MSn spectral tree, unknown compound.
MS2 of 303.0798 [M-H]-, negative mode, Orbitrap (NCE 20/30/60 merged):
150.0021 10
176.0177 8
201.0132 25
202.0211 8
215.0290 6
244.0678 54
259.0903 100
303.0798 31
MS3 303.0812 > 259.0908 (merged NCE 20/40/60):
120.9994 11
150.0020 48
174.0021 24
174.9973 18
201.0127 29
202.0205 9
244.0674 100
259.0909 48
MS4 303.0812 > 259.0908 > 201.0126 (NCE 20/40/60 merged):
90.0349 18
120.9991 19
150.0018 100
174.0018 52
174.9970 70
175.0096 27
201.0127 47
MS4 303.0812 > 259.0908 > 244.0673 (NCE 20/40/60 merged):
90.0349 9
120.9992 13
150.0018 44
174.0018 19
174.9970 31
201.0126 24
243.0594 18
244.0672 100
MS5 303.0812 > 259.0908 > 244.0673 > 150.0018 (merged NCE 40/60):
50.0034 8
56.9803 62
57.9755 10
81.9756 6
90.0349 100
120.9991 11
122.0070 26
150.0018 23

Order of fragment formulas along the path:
C15H15N2O3S- -(CO2)-> C14H15N2OS- -(C4H10)-> C10H5N2OS-
C15H15N2O3S- -(CO2)-> C14H15N2OS- -(CH3)-> C13H12N2OS-
Chemical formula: C15H16N2O3S. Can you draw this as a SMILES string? CCCCc1c(O)nc2sc3cc(OC)ccc3n2c1=O. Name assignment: 3-butyl-2-hydroxy-8-methoxy-4H-pyrimido[2,1-b][1,3]benzothiazol-4-one.
